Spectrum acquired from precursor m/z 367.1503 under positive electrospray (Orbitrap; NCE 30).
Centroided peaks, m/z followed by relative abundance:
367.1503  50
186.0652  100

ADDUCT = [M+Na]+
NEUTRAL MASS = 344.1624
FORMULA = C20H24O5
